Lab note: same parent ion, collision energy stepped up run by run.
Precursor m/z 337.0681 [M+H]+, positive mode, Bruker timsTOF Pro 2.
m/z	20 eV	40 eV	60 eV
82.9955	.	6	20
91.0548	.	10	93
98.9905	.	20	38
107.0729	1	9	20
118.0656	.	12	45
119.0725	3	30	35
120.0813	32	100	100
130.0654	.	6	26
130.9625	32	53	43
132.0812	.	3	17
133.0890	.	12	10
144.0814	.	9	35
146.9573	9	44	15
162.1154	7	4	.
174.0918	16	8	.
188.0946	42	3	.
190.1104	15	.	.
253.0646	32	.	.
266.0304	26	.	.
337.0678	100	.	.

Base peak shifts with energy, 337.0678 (C15H17N2O3S2+) first, then 120.0813 (C8H10N+) at the top of the ramp.
- Best-fit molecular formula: C15H16N2O3S2
- SMILES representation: Cc1ccc(N2CCC(NS(=O)(=O)c3cccs3)C2=O)cc1
